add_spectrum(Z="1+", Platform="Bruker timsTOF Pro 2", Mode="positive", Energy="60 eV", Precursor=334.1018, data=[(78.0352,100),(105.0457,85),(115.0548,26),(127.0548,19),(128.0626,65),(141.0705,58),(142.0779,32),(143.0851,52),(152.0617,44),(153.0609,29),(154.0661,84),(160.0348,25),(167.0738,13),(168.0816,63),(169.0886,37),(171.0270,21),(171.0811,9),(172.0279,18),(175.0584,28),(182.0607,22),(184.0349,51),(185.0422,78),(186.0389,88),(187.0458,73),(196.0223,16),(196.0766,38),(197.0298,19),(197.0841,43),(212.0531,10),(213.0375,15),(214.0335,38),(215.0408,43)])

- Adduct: [M+H]+
- Neutral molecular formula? C19H15N3OS
- Which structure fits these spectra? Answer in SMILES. Cc1ccc(-c2c(C)sc3nc(-c4ccccn4)[nH]c(=O)c23)cc1
